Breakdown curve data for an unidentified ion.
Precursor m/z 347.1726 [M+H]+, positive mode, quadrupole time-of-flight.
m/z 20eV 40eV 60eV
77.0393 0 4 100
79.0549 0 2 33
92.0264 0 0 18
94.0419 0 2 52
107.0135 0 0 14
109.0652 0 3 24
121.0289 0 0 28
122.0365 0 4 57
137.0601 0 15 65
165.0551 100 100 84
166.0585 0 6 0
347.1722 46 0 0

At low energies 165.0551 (C9H9O3+) dominates the spectrum; 77.0393 (C6H5+) does so at high energies.
{"fragments": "165.0551 C9H9O3+; 137.0601 C8H9O2+; 122.0365 C5H4N3O+; 121.0289 C7H5O2+; 109.0652 C7H9O+; 94.0419 C4H4N3+; 79.0549 C6H7+; 77.0393 C6H5+", "formula": "C17H22N4O4", "smiles": "COc1ccc(C(=O)N(C)CC2OCCC2c2ncn[nH]2)cc1OC"}
